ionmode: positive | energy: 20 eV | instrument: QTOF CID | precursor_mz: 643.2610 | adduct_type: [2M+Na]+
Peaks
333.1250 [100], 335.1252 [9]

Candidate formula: C15H22N2O3S.
